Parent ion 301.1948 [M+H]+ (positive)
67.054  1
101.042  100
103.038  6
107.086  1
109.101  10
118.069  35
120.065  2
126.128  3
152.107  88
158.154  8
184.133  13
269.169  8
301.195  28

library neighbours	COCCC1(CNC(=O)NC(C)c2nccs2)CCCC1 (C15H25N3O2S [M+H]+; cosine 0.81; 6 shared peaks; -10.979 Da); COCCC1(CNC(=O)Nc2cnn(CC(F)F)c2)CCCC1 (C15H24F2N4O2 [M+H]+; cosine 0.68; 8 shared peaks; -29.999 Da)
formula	C15H28N2O2S
fragments	184.133 C10H18NO2+, 152.107 C9H14NO+, 118.069 C5H12NS+, 109.101 C8H13+, 101.042 C5H9S+
smiles	COCCC1(CNC(=O)NCC2CCCS2)CCCC1
instrument	Bruker timsTOF Pro 2
collision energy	20 eV
ccs	171.4
